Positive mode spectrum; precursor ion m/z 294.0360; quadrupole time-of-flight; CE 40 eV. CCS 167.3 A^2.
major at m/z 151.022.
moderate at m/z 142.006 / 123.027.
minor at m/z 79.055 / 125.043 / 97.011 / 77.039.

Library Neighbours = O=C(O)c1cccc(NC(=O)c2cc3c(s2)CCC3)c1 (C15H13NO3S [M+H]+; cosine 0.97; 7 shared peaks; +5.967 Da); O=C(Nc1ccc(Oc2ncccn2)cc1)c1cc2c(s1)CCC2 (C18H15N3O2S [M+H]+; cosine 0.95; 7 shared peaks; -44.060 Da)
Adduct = [M+H]+
Neutral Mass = 293.0277
Formula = C14H12ClNO2S
Smiles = O=C(Nc1ccc(O)c(Cl)c1)c1cc2c(s1)CCC2
Name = N-(3-chloro-4-hydroxyphenyl)-4H,5H,6H-cyclopenta[b]thiophene-2-carboxamide
